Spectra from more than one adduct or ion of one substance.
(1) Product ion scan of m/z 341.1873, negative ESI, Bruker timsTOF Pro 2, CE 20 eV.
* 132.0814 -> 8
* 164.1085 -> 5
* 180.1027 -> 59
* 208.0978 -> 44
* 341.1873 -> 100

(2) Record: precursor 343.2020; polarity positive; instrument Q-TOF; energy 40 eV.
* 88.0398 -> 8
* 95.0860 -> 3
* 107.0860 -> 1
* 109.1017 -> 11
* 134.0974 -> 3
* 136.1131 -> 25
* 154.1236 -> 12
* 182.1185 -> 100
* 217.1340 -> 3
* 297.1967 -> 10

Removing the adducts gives 342.1946 from 341.1873 as [M-H]-; 342.1947 from 343.2020 as [M+H]+.
Q: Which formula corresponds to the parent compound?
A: C20H26N2O3
Q: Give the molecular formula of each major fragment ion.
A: from the [M+H]+ precursor, 297.1967 C19H25N2O+, 182.1185 C10H16NO2+, 154.1236 C9H16NO+, 136.1131 C9H14N+, 109.1017 C8H13+
Q: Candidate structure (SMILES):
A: OC(=O)C1CC2CCCCC2N1CC(=O)N1c2ccccc2CC1C
